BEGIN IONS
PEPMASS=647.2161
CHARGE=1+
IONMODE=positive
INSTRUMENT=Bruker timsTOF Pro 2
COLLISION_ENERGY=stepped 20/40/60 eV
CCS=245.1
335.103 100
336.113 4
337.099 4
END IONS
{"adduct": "[2M+Na]+", "neutral_mass": "312.1144", "formula": "C14H20N2O4S", "fragments": "335.103 C14H20N2NaO4S+"}
